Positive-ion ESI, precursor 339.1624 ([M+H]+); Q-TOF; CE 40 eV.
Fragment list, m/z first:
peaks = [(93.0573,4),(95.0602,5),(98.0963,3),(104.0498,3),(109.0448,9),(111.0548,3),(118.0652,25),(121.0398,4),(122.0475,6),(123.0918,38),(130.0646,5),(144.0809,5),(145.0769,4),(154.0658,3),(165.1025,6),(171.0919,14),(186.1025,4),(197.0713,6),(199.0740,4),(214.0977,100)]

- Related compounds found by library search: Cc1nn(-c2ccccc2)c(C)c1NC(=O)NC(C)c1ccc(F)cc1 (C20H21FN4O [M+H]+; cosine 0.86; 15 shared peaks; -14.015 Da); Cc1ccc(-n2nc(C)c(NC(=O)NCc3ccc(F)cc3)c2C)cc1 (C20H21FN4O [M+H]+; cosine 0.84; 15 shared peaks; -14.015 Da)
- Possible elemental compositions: C19H19FN4O (+2.5 ppm), C9H20F2N10S (-2.9 ppm), C20H28Cl2 (-5.0 ppm), C8H21F3N6O5 (+7.6 ppm); 47 CHNOPSFCl formulas within 10 ppm
- Molecular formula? C19H19FN4O
- 2D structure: Cc1nn(-c2ccccc2)c(C)c1NC(=O)NCc1ccc(F)cc1
